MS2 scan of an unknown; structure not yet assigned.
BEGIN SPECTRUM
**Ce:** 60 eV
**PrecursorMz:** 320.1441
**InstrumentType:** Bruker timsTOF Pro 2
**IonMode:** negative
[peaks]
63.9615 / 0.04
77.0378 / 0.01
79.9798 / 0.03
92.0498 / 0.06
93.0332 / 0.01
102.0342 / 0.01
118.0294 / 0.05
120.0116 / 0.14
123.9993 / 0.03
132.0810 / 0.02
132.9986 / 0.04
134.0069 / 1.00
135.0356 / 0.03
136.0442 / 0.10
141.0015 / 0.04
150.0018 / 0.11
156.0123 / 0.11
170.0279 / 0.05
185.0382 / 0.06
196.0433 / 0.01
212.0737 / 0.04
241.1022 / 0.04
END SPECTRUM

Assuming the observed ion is [M-H]-, M is 320.1441 + 1.0073 = 321.1514 Da.
Q: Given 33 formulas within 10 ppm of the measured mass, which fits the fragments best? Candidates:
C10H22F3N3O5 +0.7 ppm, 66%
C16H23N3O2S +0.9 ppm, 96%
C9H20FN9OS +5.7 ppm, 85%
C14H22F3N3S +8.5 ppm, 65%
The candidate C16H23N3O2S wins on explained fragment intensity; error +0.9 ppm, RDBE 7.
Fragment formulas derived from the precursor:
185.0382 C7H9N2O2S-, loss of C9H13N
156.0123 C6H6NO2S-, loss of C10H16N2
150.0018 C7H4NOS-, loss of C9H18N2O
136.0442 C4H10NO2S-, loss of C12H12N2
134.0069 C7H4NS-, loss of C9H18N2O2
120.0116 C3H6NO2S-, loss of C13H16N2
92.0498 C6H6N-, loss of C10H16N2O2S
Our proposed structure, CC(C)(C)NS(=O)(=O)c1ccccc1CNCc1ccc[nH]1, matches the formula C16H23N3O2S.
